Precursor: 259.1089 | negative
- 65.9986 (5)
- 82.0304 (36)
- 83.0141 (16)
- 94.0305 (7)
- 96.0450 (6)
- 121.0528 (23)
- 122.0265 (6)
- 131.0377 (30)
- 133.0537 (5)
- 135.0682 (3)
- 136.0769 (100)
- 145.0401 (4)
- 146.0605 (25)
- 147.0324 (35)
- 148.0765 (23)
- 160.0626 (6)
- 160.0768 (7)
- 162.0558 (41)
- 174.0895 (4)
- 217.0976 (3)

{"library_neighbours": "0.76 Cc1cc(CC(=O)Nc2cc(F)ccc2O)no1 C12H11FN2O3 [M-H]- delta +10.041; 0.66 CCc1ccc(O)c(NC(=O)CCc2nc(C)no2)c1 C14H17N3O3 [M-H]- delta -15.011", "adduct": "[M-H]-", "candidate_formulas": "C14H16N2O3 (+0.3 ppm), C11H17FN2O4 (-4.1 ppm), C8H18F2N2O5 (-8.5 ppm), C12H15F3N2O (+9.7 ppm); 18 CHNOPSFCl formulas within 10 ppm", "formula": "C14H16N2O3", "smiles": "CCc1ccc(O)c(NC(=O)Cc2cc(C)on2)c1", "name": "N-(5-ethyl-2-hydroxyphenyl)-2-(5-methyl-1,2-oxazol-3-yl)acetamide", "instrument": "Bruker timsTOF Pro 2", "collision_energy": "40 eV", "ccs": "161.4"}
